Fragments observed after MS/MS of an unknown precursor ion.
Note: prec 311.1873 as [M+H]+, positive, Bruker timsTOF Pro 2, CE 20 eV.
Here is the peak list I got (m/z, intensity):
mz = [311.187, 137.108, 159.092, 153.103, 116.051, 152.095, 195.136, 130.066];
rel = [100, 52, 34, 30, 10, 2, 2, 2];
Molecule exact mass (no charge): 310.1794
List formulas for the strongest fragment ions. 159.092 C10H11N2+; 153.103 C8H13N2O+; 137.108 C8H13N2+; 116.051 C8H6N+
Chemical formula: C18H22N4O
Functional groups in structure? tertiary amine; nitrile; benzene ring; morpholine; pyrazole
Propose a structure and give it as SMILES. Cc1nn(C)c(C)c1C1COCCN1Cc1ccc(C#N)cc1
